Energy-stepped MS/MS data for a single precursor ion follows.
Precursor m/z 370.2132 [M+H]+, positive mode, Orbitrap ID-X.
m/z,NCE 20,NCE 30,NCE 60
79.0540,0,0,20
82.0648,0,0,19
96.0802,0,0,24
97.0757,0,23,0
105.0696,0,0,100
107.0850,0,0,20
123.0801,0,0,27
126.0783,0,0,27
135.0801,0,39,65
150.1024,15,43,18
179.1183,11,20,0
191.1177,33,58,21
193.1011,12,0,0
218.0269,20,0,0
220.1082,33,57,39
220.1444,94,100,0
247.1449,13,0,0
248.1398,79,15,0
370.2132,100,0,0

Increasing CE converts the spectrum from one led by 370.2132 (C21H28N3O3+) to one led by 105.0696 (C8H9+).
{"formula": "C21H27N3O3", "smiles": "Cc1ccc(C)c(OCC(=O)N2CCC3CCC32c2nnc(C(C)C)o2)c1"}
